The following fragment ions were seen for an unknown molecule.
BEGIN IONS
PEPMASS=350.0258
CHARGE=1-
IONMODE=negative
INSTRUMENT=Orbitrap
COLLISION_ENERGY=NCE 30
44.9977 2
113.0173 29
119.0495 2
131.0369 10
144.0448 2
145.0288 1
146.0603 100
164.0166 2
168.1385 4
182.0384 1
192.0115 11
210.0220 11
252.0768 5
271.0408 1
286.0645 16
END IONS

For [M-H]- the neutral molecule weighs 350.0258 + 1.0073 = 351.0331.
59 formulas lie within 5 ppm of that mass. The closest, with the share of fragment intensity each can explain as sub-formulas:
C14H10FN3O5S +1.6 ppm, 88%
C11H11F2N3O6S -1.7 ppm, 87%
C11H15Cl2N5O2S +2.1 ppm, 90%
C10H15ClN5O3PS +2.6 ppm, 90%
C14H13N3O4S2 -4.8 ppm, 98%
Going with C14H13N3O4S2 here - most fragments fit it, -4.8 ppm off, RDBE 10.
Main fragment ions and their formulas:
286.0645 C14H12N3O2S-, loss of sulfur dioxide (O2S)
210.0220 C9H8NO3S-, loss of C5H4N2OS
146.0603 C9H8NO-, loss of C5H4N2O3S2
131.0369 C8H5NO-, loss of C6H7N2O3S2
113.0173 C4H5N2S-, loss of C10H7NO4S
Likely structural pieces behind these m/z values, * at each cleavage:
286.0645 *c1ccccc1C(O)=C(C(=O)Nc1ncc(C)s1)N(*)C
210.0220 *C1=C(O)c2ccccc2S(=O)(=O)N1C
113.0173 *Nc1ncc(C)s1
Spectrum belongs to meloxicam (C14H13N3O4S2); structure given as Cc1cnc(NC(=O)C2=C(O)c3ccccc3S(=O)(=O)N2C)s1.
Q: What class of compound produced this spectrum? Organoheterocyclic compounds > Benzothiazines
